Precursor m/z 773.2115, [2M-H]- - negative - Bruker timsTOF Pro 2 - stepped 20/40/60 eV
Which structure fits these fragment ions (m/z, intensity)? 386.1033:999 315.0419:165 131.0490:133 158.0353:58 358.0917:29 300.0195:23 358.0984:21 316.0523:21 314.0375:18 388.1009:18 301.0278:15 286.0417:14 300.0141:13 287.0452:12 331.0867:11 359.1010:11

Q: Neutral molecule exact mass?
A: 387.1098
Q: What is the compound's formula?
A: C18H18ClN5O3
Q: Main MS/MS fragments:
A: 131.0490 C9H7O-
Q: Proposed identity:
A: 3-chloro-5-methoxy-4-(propan-2-yloxy)-N-[3-(1H-1,2,3,4-tetrazol-1-yl)phenyl]benzamide
Q: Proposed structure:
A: COc1cc(C(=O)Nc2cccc(-n3cnnn3)c2)cc(Cl)c1OC(C)C
